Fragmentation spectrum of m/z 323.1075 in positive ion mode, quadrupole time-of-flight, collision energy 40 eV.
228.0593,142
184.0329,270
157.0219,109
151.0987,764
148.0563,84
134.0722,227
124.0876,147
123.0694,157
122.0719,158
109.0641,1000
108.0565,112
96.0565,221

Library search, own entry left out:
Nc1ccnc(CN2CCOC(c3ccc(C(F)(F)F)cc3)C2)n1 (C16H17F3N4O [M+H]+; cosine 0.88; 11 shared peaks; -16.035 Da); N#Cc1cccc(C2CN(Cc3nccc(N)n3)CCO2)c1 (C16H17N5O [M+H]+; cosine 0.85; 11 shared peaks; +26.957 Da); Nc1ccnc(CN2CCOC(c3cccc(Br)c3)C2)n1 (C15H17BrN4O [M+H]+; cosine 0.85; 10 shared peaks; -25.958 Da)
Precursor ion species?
[M+H]+
Give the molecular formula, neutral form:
C15H16ClFN4O
What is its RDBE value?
9
Functional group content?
tertiary amine; benzene ring; morpholine; pyrimidine; aryl fluoride; aryl chloride
Translate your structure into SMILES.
C1CN(Cc2nccc(N)n2)CC(c2ccc(F)cc2Cl)O1
